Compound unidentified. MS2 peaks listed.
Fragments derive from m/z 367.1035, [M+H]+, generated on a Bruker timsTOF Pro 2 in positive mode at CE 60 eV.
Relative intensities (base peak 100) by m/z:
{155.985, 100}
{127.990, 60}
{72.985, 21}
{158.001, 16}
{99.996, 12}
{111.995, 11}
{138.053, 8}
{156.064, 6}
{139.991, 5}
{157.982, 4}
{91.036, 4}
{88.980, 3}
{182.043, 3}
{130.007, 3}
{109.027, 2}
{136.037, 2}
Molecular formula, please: C15H18ClF3N2O3
Deduced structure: CC(C)COc1ncc(C(=O)N2CCC(O)(C(F)(F)F)C2)cc1Cl
